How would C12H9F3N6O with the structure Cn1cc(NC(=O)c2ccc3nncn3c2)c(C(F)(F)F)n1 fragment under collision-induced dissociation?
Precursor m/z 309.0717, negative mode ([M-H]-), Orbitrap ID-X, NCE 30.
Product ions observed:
118.041 (915) (C6H4N3-); 164.043 (153) (C5H5F3N3-); 174.999 (786); 190.023 (999); 271.054 (462) (C12H5F2N6-); 290.053 (224); 291.061 (172) (C12H6F3N6-); 309.071 (552) (C12H8F3N6O-)
